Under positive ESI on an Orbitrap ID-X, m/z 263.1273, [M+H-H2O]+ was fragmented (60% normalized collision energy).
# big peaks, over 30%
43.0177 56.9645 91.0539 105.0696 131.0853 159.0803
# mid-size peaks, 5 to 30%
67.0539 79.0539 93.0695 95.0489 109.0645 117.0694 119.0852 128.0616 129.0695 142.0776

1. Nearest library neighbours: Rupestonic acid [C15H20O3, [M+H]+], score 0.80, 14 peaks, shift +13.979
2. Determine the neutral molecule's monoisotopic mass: 280.1311
3. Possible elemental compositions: C15H20O5 (-1.7 ppm), C16H21FOS (+3.1 ppm), C16H24S2 (-4.8 ppm); 10 CHNOPSFCl formulas within 5 ppm
4. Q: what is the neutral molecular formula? C15H20O5
5. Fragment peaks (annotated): 159.0803 C11H11O+; 142.0776 C11H10+; 131.0853 C10H11+; 105.0696 C8H9+; 43.0177 C2H3O+
6. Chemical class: Lipids and lipid-like molecules > Prenol lipids
7. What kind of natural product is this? Terpenoids / Sesquiterpenoids / Arteminisin
8. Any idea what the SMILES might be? C=C1C(=O)OC2OC3(C)CCC4C(C)CCC1C24OO3
9. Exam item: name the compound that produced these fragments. Artemisitene
